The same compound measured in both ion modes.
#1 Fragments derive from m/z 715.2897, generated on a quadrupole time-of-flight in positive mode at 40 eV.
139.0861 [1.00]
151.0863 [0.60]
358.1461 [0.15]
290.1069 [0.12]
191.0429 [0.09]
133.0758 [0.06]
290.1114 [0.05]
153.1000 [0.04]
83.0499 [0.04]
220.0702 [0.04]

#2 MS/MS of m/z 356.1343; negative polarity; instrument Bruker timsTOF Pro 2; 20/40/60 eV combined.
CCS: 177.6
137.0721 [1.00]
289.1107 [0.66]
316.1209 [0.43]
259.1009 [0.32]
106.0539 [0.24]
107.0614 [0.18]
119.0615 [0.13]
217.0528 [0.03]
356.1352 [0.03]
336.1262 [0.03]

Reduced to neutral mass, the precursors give 357.1412 from 715.2897 as [2M+H]+; 357.1416 from 356.1343 as [M-H]-.
- Which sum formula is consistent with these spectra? C15H18F3N5O2
- Product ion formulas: from the [2M+H]+ precursor, 290.1114 C12H15F3N3O2+; 191.0429 C7H6F3N2O+; 151.0863 C8H11N2O+; 139.0861 C7H11N2O+; 133.0758 C8H9N2+
- SMILES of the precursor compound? Cc1nn(CC(F)(F)F)cc1C(=O)NCC1CCOC1c1cn[nH]c1
